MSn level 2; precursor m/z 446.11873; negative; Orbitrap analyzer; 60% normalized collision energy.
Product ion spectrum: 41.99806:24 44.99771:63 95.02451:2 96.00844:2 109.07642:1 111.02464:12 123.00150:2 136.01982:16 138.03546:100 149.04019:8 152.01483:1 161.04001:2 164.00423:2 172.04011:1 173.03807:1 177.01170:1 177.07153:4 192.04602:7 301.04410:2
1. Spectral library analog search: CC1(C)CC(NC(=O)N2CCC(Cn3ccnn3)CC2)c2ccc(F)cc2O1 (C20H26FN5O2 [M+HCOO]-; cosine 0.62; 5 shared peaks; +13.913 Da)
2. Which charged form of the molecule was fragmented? [M+HCOO]-
3. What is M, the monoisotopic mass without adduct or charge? 401.1209
4. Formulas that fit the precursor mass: C20H20FN3O3S (-1.0 ppm), C12H19ClF3N7O3 (+3.8 ppm), C10H21ClF5N7S (+4.3 ppm); 76 CHNOPSFCl formulas within 5 ppm
5. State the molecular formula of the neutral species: C20H20FN3O3S
6. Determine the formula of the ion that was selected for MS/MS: C21H21FN3O5S-
7. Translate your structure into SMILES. c1ccsc1-c1noc(CCC(=O)NC2CC(C)(C)Oc3cc(F)ccc32)n1
